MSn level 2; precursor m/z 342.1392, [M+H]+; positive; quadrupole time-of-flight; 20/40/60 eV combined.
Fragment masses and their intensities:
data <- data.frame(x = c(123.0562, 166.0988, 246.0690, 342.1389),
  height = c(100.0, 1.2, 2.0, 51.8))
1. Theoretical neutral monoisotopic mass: 341.1310
2. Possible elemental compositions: C14H26ClFNO3P (-1.1 ppm), C17H19N5OS (+2.6 ppm), C14H23N5OS2 (-7.3 ppm); 55 CHNOPSFCl formulas within 10 ppm
3. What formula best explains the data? C17H19N5OS
4. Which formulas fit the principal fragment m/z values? 123.0562 C6H7N2O+
5. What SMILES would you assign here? O=C(c1cc(C)nn1C)N1CCN(c2nc3ccccc3s2)CC1
